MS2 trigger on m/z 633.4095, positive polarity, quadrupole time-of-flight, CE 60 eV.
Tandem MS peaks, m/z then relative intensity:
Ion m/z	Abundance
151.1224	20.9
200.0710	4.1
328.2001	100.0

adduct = [2M+Na]+
formula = C17H27N3O2
name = 3-[(dimethylamino)methyl]-N-[(4-methoxy-3-methylphenyl)methyl]pyrrolidine-1-carboxamide
smiles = COc1ccc(CNC(=O)N2CCC(CN(C)C)C2)cc1C
